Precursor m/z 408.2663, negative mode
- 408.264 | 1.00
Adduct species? [M-H]-
Monoisotopic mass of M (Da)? 409.2729
Possible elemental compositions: C19H41Cl2N5 (-0.8 ppm), C17H37ClFN7O (+0.9 ppm), C25H35N3O2 (+1.6 ppm), C15H33F2N9O2 (+2.6 ppm), C22H39ClF3N (+3.1 ppm); 17 CHNOPSFCl formulas within 5 ppm
Best-fit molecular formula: C25H35N3O2
Instrument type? Orbitrap ID-X
Energy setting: NCE 20%
